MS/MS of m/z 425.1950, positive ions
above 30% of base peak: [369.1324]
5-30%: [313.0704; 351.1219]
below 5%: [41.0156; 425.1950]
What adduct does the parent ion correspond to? [M+H]+. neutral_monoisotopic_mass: 424.1886. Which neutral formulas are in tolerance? C14H21F5N10 (+1.5 ppm), C25H28O6 (-2.0 ppm), C21H24N6O4 (+4.3 ppm); 75 CHNOPSFCl formulas within 5 ppm. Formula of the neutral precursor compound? C25H28O6. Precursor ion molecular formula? C25H29O6+. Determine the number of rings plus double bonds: 12. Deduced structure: C(Cc1c(OC)c(OC)cc2oc3cc(O)c(CC=C(C)C)c(O)c3c(=O)c12)=C(C)C. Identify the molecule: Cowaxanthone B. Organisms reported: Garcinia cowa. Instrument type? Orbitrap ID-X. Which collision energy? NCE 30%.
